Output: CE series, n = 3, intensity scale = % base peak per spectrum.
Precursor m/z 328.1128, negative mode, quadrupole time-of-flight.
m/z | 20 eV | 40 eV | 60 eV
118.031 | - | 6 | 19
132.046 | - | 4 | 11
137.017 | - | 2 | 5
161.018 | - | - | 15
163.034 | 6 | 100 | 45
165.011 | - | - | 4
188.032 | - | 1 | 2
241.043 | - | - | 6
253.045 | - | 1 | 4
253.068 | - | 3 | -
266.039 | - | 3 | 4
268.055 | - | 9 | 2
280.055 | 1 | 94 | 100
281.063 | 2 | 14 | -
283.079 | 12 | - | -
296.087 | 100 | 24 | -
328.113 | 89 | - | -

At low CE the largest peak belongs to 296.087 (C16H14N3OS-); by high CE, 280.055 (C15H10N3OS-) is largest.
adduct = [M-H]-
formula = C17H19N3O2S
smiles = COCC(Nc1ncnc2scc(C)c12)c1cccc(OC)c1
name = N-[2-methoxy-1-(3-methoxyphenyl)ethyl]-5-methylthieno[2,3-d]pyrimidin-4-amine
